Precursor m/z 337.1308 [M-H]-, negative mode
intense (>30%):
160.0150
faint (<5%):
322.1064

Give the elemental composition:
C18H18N4O3
Ion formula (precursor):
C18H17N4O3-
Which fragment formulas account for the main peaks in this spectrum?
322.1064 C17H14N4O3-, 160.0150 C7H2N3O2-
Compound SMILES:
CCCNC(=O)c1cccc(C(=O)Nc2cnc3onc(C)c3c2)c1
Which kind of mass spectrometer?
Bruker timsTOF Pro 2
Energy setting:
40 eV
CCS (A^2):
192.3
